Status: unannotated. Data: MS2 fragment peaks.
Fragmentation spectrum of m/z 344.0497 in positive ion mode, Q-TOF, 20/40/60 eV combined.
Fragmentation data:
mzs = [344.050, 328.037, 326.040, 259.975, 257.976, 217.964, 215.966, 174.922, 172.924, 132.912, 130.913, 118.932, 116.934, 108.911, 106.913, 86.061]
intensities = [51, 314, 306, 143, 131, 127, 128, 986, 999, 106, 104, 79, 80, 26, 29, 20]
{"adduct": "[M+H]+", "neutral_mass": "343.0419", "neutral_losses": "H2O (water) to 326.040", "formula": "C14H18BrNO4", "rdbe": "6", "groups": "amide, alcohol, morpholine, furan, aryl bromide", "smiles": "O=C(c1ccoc1Br)N1CCOCC1C1CCCC1O"}
